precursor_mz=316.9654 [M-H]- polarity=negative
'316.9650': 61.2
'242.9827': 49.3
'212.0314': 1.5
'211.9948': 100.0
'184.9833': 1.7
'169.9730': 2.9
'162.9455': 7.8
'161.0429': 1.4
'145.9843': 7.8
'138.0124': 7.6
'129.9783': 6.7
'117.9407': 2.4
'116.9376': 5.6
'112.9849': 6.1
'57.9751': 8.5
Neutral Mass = 317.9737
Formula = C9H10N4OS4
Fragments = 242.9827 C7H7N4S3-, 145.9843 C3H4N3S2-, 129.9783 C4H4NS2-, 57.9751 CNS-
Groups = amide, thioether, thiazole
Smiles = CSc1nnc(NC(=O)CSc2nc(C)cs2)s1
Instrument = Orbitrap ID-X
Collision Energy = NCE 20%
